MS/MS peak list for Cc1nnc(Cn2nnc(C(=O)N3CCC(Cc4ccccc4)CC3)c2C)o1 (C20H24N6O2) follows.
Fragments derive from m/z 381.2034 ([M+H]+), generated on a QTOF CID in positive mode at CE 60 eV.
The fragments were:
(81.0450, 106), (82.0656, 133), (83.0608, 225), (91.0549, 698), (94.0658, 189)
(96.0451, 304), (109.0402, 1000), (111.0563, 161), (115.0551, 87), (117.0703, 115)
(129.0707, 210), (131.0869, 114), (135.0922, 164), (137.1080, 128), (138.0677, 87)
(152.0826, 252)
Collision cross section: 200.4
